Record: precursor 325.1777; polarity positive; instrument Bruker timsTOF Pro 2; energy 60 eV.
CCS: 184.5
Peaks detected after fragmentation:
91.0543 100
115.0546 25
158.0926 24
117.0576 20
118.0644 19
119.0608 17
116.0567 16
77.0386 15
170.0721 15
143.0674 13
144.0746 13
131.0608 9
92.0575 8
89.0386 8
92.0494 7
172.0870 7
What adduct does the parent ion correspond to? [M+H]+. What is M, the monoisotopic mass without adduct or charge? 324.1699. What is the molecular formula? C17H20N6O. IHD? 11. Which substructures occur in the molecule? amide, benzene ring, pyrazole. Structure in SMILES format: Cn1ccc(NC(=O)c2nc(C)n(-c3ccccc3C(C)C)n2)n1.
